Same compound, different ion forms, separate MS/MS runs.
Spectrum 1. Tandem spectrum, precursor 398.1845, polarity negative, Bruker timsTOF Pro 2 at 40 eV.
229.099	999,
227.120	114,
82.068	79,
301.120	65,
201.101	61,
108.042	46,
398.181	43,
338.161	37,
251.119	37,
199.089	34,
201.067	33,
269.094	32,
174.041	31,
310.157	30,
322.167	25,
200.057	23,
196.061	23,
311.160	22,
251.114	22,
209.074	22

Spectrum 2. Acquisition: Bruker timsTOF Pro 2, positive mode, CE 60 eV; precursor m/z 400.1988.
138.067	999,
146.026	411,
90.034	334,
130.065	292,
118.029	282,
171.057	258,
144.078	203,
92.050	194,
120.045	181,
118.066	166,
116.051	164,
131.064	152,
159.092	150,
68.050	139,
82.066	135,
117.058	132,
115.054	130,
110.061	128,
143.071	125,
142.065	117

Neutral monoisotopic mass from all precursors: 399.1918 from 398.1845 as [M-H]-, 399.1915 from 400.1988 as [M+H]+.
Q: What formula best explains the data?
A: C20H25N5O4
Q: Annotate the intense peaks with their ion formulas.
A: from the [M+H]+ precursor, 146.026 C8H4NO2+, 138.067 C6H8N3O+, 130.065 C9H8N+, 118.029 C7H4NO+, 90.034 C6H4N+
Q: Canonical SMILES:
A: COC(=O)C1CCCCN1C(=O)c1cccc(NC(=O)CCc2cn(C)nn2)c1
